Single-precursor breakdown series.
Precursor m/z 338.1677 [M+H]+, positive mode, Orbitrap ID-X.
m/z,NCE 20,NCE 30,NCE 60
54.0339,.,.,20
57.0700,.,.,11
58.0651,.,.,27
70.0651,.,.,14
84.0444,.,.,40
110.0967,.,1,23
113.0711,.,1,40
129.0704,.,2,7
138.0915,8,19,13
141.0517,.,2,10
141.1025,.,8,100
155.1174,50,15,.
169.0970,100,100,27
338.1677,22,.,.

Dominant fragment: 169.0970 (C8H13N2O2+) at low energy, 141.1025 (C7H13N2O+) at high energy.
Question: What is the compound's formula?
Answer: C17H21F2N3O2
Question: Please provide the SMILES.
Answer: c1(F)cc(F)c2c(c1)CCCN2CCCN1C(=O)NC(C)(C)C1=O
